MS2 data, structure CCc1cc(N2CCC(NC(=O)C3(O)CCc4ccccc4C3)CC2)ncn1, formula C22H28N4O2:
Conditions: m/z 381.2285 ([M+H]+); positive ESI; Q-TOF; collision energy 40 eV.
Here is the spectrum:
'381.2295' '100' C22H29N4O2+
'233.1407' '93' C12H17N4O+
'190.1349' '57' C11H16N3+
'136.0881' '42' C7H10N3+
'157.0656' '42' C11H9O+
'217.1456' '41' C12H17N4+
'207.1611' '33' C11H19N4+
'129.0707' '16' C10H9+
'335.2237' '10' C21H27N4+
'363.2195' '8' C22H27N4O+
'162.1036' '5' C9H12N3+
'154.0980' '4'
'235.1557' '3' C12H19N4O+
'109.0766' '3' C6H9N2+
'124.0877' '2' C6H10N3+
'188.1190' '2' C11H14N3+
